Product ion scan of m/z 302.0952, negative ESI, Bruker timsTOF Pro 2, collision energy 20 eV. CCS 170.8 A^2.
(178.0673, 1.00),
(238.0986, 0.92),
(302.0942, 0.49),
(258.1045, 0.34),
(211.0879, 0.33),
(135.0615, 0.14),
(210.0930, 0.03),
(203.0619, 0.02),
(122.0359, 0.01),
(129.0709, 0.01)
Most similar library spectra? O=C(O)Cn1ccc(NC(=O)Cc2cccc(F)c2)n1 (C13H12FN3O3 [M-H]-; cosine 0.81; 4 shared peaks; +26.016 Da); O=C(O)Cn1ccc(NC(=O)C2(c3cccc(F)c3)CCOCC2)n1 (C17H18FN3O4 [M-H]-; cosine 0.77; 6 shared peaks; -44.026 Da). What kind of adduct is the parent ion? [M-H]-. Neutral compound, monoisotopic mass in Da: 303.1019. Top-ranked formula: C15H14FN3O3. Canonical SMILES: O=C(O)Cn1ccc(NC(=O)C2(c3cccc(F)c3)CC2)n1.
